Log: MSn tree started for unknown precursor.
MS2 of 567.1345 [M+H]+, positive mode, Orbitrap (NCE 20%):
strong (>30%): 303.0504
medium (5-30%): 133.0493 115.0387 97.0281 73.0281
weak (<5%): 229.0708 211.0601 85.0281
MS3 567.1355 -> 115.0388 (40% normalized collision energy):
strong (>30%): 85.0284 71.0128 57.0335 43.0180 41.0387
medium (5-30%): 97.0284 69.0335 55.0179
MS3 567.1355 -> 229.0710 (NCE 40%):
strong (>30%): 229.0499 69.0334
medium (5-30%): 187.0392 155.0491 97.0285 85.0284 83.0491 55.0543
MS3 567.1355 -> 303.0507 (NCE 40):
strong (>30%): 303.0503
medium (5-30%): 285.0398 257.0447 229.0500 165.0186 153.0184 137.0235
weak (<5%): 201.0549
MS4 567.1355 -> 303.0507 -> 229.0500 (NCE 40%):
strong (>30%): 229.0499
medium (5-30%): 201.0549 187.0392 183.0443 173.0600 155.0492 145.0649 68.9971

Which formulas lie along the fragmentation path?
C25H27O15+ -(C20H20O12)-> C5H7O3+
C25H27O15+ -(C15H14O9)-> C10H13O6+
C25H27O15+ -(C10H16O8)-> C15H11O7+
What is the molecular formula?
C25H26O15
Q: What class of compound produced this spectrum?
Flavonoids / Flavonoid glycosides
SMILES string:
O=c1c(OC2OC(CO)C(O)C2OC2OCC(O)C(O)C2O)c(-c2ccc(O)c(O)c2)oc2cc(O)cc(O)c12
What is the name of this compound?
Quercetin 3-xylosyl-(1->2)-alpha-L-arabinofuranoside
